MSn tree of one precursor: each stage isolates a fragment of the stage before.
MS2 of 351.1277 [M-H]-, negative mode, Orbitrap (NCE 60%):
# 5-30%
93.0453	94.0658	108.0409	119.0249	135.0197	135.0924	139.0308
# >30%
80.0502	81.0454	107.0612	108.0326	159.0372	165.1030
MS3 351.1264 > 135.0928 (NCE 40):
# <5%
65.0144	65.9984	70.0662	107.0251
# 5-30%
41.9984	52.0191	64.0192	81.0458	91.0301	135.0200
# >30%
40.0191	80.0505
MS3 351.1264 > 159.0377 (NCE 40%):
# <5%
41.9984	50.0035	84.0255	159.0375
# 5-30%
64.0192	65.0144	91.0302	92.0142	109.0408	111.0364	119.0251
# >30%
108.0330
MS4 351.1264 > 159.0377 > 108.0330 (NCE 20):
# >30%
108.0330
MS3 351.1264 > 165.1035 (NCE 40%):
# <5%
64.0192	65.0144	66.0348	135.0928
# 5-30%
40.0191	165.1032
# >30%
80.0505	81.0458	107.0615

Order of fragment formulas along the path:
C16H17F2N4O3- -(C8H6F2N2O3)-> C8H11N2-
C16H17F2N4O3- -(C10H12N2O2)-> C6H5F2N2O- -(CHF2)-> C5H4N2O-
C16H17F2N4O3- -(C7H4F2N2O2)-> C9H13N2O-
{"formula": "C16H18F2N4O3", "smiles": "Cc1c(C(=O)Nc2ccc(OC(F)F)nc2)cnn1C1CCOCC1", "name": "N-[6-(difluoromethoxy)pyridin-3-yl]-5-methyl-1-(oxan-4-yl)-1H-pyrazole-4-carboxamide"}
